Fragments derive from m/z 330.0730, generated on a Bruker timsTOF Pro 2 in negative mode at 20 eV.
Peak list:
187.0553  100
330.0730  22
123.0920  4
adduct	[M-H]-
neutral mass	331.0802
precursor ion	C13H14F2N3O3S-
fragments	123.0920 C7H11N2-
formula	C13H15F2N3O3S
rdbe	7
groups	phenol; aniline nitrogen; sulfonamide; benzene ring; pyrazole; aryl fluoride
smiles	CCn1nc(C)c(S(=O)(=O)Nc2cc(F)cc(F)c2O)c1C
name	N-(3,5-difluoro-2-hydroxyphenyl)-1-ethyl-3,5-dimethyl-1H-pyrazole-4-sulfonamide
